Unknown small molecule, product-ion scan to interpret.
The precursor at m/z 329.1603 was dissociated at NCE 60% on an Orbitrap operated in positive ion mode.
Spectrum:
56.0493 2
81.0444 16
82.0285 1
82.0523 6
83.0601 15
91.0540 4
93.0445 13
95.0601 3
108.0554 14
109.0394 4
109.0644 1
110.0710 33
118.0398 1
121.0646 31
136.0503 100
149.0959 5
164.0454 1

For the [M+H]+ case the neutral comes to 329.1603 - 1.0073 = 328.1530 Da.
Formula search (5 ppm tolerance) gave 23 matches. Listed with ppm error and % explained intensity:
C12H21ClN8O +1.0 ppm, 100%
C11H21N8O2P +1.6 ppm, 100%
C17H20N4O3 -1.6 ppm, 100%
Result: C17H20N4O3 (-1.6 ppm, RDBE 10). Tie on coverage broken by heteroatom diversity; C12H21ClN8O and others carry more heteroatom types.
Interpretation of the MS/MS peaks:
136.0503 C6H6N3O+, loss of C11H15NO2
121.0646 C8H9O+, loss of C9H12N4O2
110.0710 C5H8N3+, loss of C12H13NO3; histidine immonium
108.0554 C5H6N3+, loss of C12H15NO3
93.0445 C5H5N2+, loss of C12H16N2O3
83.0601 C4H7N2+, loss of C13H14N2O3
81.0444 C4H5N2+, loss of C13H16N2O3
Structural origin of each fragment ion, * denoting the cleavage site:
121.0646 *Cc1cccc(OC)c1
110.0710 *NC(*)Cc1cnc[nH]1
108.0554 *NC(*)Cc1cnc[nH]1
93.0445 *C(*)Cc1cnc[nH]1
Result: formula C17H20N4O3, SMILES COc1cccc(CCCN2C(=O)NC(Cc3cnc[nH]3)C2=O)c1
